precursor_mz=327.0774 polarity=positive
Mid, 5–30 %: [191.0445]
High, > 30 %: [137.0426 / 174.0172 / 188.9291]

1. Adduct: [M+H]+
2. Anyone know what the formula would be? C15H13F3N2OS
3. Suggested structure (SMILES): O=C(NCC1(c2ccsc2)CC1)c1ccc(C(F)(F)F)nc1
4. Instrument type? Orbitrap ID-X
5. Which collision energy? NCE 30%
